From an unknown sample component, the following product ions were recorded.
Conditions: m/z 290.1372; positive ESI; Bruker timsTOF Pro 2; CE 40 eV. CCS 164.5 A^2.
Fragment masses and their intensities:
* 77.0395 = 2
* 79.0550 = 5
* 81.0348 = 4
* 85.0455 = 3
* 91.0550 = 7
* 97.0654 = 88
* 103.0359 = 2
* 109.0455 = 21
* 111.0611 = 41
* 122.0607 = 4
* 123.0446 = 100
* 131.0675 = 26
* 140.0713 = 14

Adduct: [M+H]+
Neutral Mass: 289.1290
Fragments: 131.0675 C7H9F2+; 123.0446 C7H7O2+; 97.0654 C6H9O+
Formula: C14H18F3NO2
Rdbe: 5
Groups: amide, furan, trifluoromethyl
Smiles: Cc1cc(C(=O)NC2CCCC(C(F)(F)F)C2)c(C)o1
Name: 2,5-dimethyl-N-[3-(trifluoromethyl)cyclohexyl]furan-3-carboxamide
